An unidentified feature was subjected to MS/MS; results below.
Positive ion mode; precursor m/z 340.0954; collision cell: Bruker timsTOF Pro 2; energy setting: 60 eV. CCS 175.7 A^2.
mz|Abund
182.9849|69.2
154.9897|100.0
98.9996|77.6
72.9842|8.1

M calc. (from [M+H]+): 340.0954 - 1.0073 = 339.0881 Da
Mass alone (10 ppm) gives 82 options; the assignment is C16H18ClNO5, error +2.3 ppm, RDBE 8.
Diagnostic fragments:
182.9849 C8H4ClO3+, loss of C8H15NO2
154.9897 C7H4ClO2+, loss of C9H15NO3
98.9996 C5H4Cl+, loss of C11H15NO5
Formula C16H18ClNO5 - structure O=C(O)CCC1CCCN(C(=O)c2cc(Cl)c3c(c2)OCO3)C1.
